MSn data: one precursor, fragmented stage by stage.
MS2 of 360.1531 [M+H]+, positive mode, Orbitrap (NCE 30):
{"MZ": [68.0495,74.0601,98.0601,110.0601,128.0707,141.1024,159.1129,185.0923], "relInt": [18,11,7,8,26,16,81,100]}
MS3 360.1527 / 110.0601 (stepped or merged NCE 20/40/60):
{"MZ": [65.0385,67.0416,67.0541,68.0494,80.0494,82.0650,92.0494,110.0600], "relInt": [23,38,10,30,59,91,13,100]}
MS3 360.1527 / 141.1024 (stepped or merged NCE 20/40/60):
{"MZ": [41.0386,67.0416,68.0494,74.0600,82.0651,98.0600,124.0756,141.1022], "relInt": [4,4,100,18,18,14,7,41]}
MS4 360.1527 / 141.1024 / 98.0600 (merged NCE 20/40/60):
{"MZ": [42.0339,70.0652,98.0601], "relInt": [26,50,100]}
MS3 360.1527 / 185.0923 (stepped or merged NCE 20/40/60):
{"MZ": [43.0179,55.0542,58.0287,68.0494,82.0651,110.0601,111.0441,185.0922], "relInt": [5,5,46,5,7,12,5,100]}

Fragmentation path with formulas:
C16H21F3N3O3+, minus C10H13F3N2O2 gives C6H8NO+
C16H21F3N3O3+, minus C9H8F3NO2 gives C7H13N2O+, minus C2H5N gives C5H8NO+
C16H21F3N3O3+, minus C8H8F3N gives C8H13N2O3+
Which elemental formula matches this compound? C16H20F3N3O3. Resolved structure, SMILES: CNC(=O)CC1CN(C(=O)NCc2cccc(C(F)(F)F)c2)CC1O.
